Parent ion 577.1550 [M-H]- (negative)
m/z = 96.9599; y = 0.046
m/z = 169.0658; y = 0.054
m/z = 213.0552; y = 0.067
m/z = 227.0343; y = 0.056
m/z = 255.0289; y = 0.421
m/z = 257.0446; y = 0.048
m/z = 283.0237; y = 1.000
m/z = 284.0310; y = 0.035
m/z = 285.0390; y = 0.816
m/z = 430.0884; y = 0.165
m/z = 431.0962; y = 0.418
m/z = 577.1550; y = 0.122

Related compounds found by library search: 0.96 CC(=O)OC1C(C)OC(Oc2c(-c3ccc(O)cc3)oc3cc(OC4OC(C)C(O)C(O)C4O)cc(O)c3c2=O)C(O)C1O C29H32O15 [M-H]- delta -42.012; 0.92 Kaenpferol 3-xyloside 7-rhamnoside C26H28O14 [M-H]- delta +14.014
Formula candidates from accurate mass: C18H35ClF4N4O6S2 (0.0 ppm), C26H32Cl2N6O3S (-1.9 ppm), C27H30O14 (-2.2 ppm), C16H33ClF2N4O14 (-4.7 ppm); 397 CHNOPSFCl formulas within 5 ppm
So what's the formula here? C27H30O14
Label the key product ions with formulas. 431.0962 C21H19O10-, 430.0884 C21H18O10-, 285.0390 C15H9O6-, 284.0310 C15H8O6-, 283.0237 C15H7O6-, 257.0446 C14H9O5-, 255.0289 C14H7O5-
What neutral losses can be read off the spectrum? C6H10O4 (an anhydro-deoxyhexose) to 431.0962
What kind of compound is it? Flavonoid glycosides
Proposed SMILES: CC1OC(Oc2cc(O)c3c(=O)c(OC4OC(C)C(O)C(O)C4O)c(-c4ccc(O)cc4)oc3c2)C(O)C(O)C1O
Which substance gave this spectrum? Kaempferitrin
Instrument: Orbitrap ID-X
CE: merged NCE 20/30/60
